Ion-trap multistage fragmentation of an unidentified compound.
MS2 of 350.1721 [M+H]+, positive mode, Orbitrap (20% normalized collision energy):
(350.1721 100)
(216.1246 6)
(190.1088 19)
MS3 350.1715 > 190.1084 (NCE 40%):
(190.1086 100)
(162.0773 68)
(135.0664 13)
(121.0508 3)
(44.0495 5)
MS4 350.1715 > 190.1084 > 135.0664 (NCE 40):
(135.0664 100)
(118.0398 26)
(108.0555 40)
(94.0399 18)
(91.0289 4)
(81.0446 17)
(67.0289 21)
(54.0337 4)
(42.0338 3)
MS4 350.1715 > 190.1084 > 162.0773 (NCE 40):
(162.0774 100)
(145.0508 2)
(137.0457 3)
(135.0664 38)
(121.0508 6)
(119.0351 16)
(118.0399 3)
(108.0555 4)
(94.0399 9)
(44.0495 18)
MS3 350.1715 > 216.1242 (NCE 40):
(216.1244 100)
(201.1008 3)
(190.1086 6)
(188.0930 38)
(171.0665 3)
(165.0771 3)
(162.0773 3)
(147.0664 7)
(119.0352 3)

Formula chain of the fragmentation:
C18H20N7O+ -(C9H8N2O)-> C9H12N5+ -(C3H5N)-> C6H7N4+
C18H20N7O+ -(C9H8N2O)-> C9H12N5+ -(C2H4)-> C7H8N5+
C18H20N7O+ -(C7H6N2O)-> C11H14N5+
Determine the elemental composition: C18H19N7O. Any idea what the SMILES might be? CCn1cnc2c(N3CCN(c4nc5ccccc5o4)CC3)ncnc21.
